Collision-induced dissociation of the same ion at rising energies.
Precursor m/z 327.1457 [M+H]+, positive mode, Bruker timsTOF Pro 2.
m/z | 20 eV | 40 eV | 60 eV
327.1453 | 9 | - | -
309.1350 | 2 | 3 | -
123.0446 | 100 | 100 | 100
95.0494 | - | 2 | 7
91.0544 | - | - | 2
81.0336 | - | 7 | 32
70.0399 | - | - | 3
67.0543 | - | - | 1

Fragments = 123.0446 C7H7O2+; 81.0336 C5H5O+
Formula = C17H18N4O3
Smiles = Cc1cc(C(=O)Nc2cccc(OCCn3cncn3)c2)c(C)o1
Name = 2,5-dimethyl-N-{3-[2-(1H-1,2,4-triazol-1-yl)ethoxy]phenyl}furan-3-carboxamide
